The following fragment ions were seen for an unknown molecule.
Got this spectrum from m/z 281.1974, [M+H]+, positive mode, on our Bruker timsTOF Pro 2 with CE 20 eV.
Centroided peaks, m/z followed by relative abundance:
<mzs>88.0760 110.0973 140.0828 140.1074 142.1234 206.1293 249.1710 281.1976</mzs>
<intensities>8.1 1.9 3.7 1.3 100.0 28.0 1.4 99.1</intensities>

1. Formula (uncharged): C14H24N4O2
2. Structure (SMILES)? COCCN1CCC(Nc2nc(C)cc(OC)n2)CC1
